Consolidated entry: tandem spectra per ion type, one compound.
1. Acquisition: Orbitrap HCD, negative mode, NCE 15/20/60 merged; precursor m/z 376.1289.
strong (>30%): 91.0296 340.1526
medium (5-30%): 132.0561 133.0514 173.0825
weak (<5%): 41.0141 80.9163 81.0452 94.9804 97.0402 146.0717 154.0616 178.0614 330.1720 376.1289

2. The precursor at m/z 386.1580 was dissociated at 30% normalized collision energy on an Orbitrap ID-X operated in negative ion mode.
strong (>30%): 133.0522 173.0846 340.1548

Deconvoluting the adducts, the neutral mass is 341.1595 from 376.1289 as [M+Cl]-; 341.1598 from 386.1580 as [M+HCOO]-.
MolecularFormula:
C16H19N7O2
Assign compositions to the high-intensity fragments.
from the [M+Cl]- precursor, 340.1526 C16H18N7O2-, 173.0825 C9H9N4-, 133.0514 C6H5N4-, 132.0561 C7H6N3-, 91.0296 C5H3N2-
Structure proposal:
N1(c2cc(=O)n(C)c(=O)n2C)CCC(Nc2ncnn3cccc23)C1
